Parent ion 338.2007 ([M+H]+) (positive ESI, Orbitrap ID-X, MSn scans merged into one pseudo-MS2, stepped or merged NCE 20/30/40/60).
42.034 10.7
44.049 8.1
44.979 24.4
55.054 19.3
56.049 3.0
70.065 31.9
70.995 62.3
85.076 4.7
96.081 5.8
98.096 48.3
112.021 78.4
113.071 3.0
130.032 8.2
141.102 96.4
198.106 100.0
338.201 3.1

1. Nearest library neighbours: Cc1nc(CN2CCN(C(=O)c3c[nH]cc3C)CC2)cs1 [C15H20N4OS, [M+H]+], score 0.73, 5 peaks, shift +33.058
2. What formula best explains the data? C16H27N5OS
3. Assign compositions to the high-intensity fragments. 198.106 C9H16N3S+, 141.102 C7H13N2O+, 112.021 C5H6NS+, 98.096 C6H12N+, 70.065 C4H8N+, 55.054 C4H7+, 44.049 C2H6N+, 42.034 C2H4N+
4. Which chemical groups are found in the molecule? tertiary amine; urea; piperidine; piperazine; thiazole
5. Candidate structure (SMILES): C(=O)(NC1CCN(C)CC1)N1CCN(Cc2csc(C)n2)CC1
